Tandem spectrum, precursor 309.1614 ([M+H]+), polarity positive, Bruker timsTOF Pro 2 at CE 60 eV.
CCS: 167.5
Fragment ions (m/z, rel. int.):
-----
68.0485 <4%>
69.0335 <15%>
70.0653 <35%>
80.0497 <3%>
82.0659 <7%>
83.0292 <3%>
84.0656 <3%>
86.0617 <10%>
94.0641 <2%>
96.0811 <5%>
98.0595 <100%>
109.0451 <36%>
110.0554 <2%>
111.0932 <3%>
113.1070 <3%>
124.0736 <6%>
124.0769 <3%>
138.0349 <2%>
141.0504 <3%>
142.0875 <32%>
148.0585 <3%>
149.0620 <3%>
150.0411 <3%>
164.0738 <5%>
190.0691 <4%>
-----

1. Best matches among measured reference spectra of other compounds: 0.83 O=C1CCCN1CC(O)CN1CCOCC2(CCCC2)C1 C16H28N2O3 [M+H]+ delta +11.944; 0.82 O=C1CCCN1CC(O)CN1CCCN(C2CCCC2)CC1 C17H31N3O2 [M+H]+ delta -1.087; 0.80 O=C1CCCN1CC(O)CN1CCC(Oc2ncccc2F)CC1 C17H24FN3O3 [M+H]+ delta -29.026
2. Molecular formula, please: C16H21FN2O3
3. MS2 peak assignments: 109.0451 C7H6F+; 98.0595 C5H8NO+; 70.0653 C4H8N+
4. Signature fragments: 109.0451 = fluorobenzyl, 70.0653 = pyrrolinium (proline/pyrrolidine immonium)
5. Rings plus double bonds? 7
6. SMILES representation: O=C1CCCN1CC(O)CN1CCOc2c(F)cccc2C1
